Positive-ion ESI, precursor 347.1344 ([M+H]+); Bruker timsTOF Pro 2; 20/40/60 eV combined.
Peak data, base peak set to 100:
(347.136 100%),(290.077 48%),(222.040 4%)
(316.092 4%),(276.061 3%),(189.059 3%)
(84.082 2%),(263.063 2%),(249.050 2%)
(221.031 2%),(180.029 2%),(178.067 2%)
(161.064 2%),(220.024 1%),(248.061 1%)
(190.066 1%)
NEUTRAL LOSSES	CH5N (methylamine) to 316.092
FORMULA	C17H19FN4OS
SMILES	c1sc(N2CCN(C)CC2)nc1-c1cc2c(cc1F)NC(=O)CC2
